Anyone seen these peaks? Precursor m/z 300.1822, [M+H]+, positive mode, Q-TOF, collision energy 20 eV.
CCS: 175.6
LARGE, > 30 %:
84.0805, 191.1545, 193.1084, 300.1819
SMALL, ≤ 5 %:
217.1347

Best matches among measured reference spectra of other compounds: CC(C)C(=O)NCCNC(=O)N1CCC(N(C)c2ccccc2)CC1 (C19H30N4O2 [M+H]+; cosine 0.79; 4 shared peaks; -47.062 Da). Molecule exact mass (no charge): 299.1746. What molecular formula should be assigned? C16H21N5O. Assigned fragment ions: 217.1347 C13H17N2O+, 193.1084 C9H13N4O+, 191.1545 C12H19N2+, 84.0805 C5H10N+. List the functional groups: aniline nitrogen; urea; benzene ring; pyrrolidine; pyrazole. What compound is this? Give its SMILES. CN(CC1CCCN1C(=O)Nc1cn[nH]c1)c1ccccc1.
